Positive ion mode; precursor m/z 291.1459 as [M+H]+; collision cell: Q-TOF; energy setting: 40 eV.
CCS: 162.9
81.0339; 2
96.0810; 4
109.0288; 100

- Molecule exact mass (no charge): 290.1379
- What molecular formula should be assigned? C14H18N4O3
- Formula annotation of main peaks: 109.0288 C6H5O2+; 96.0810 C6H10N+
- Write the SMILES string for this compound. Cc1ccoc1C(=O)N1CCCC(O)(Cn2ccnn2)C1
